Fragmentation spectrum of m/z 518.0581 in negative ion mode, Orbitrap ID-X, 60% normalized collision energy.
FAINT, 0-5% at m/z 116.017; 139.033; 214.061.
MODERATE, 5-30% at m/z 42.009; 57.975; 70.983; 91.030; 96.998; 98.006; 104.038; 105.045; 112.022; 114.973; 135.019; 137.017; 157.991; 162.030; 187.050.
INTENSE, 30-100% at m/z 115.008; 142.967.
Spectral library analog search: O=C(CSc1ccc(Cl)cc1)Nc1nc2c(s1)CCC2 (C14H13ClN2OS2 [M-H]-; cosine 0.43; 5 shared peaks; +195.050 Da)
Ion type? [M-H]-
Neutral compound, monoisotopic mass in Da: 519.0665
Which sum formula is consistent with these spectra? C16H21N7O7S3
Q: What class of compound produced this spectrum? Lactams / Beta lactams
Structure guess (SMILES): COC1(NC(=O)CSCC(N)C(=O)O)C(=O)N2C(C(=O)O)=C(CSc3nnnn3C)CSC21
Assigned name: Cefminox
